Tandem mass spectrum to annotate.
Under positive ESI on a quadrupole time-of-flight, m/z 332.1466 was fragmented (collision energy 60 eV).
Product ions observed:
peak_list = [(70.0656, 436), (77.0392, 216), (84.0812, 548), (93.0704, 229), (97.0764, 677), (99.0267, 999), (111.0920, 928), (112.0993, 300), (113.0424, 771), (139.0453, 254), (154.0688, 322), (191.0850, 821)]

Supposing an [M+H]+ ion, M works out to 332.1466 - 1.0073 = 331.1393 Da.
Neutral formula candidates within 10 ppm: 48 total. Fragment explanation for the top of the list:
C12H19F2N7S +0.8 ppm, 79%
C14H25N3O2S2 +1.5 ppm, 92%
C11H23F2N3O4S +4.8 ppm, 80%
C14H22FN3O3S +8.3 ppm, 92%
Fragment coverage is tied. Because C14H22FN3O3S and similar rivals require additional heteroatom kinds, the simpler C14H25N3O2S2 is chosen (+1.5 ppm; RDBE 4).
Fragment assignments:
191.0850 C7H15N2O2S+, loss of C7H11NS
154.0688 C8H12NS+, loss of C6H14N2O2S
139.0453 C7H9NS+, loss of C7H17N2O2S
111.0920 C6H11N2+, loss of C8H15NO2S2
97.0764 C5H9N2+, loss of C9H17NO2S2
84.0812 C5H10N+, loss of C9H16N2O2S2
70.0656 C4H8N+, loss of C10H18N2O2S2
Substructure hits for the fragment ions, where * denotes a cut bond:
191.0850 *CN1CCN(S(C)(=O)=O)C(C)C1
154.0688 *Cc1nc(C(C)(C)C)cs1
139.0453 *c1nc(C(C)(C)C)cs1
111.0920 *CN1CCN(*)C(C)C1
Pretty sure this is CC1CN(Cc2nc(C(C)(C)C)cs2)CCN1S(C)(=O)=O - formula checks out as C14H25N3O2S2.
